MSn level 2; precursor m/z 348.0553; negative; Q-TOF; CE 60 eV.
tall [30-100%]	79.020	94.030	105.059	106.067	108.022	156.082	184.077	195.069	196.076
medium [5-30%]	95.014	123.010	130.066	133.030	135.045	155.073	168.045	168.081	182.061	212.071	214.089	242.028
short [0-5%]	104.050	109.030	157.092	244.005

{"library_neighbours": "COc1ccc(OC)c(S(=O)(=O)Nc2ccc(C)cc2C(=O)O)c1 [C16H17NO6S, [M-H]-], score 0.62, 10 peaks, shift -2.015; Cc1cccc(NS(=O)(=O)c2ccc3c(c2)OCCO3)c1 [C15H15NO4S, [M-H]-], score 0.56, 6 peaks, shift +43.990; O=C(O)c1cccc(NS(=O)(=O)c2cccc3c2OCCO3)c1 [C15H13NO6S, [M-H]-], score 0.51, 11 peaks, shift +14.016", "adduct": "[M-H]-", "candidate_formulas": "C16H15NO6S (+1.6 ppm), C10H16N5O5PS (+4.6 ppm), C14H12ClF4N3O (+5.9 ppm); 104 CHNOPSFCl formulas within 10 ppm", "formula": "C16H15NO6S", "precursor_ion": "C16H14NO6S-", "fragments": "135.045 C8H7O2-; 133.030 C8H5O2-; 109.030 C6H5O2-; 108.022 C6H4O2-; 106.067 C7H8N-; 105.059 C7H7N-; 104.050 C7H6N-; 79.020 C5H3O-", "smiles": "Cc1cccc(NS(=O)(=O)c2cccc3c2OCCO3)c1C(=O)O"}
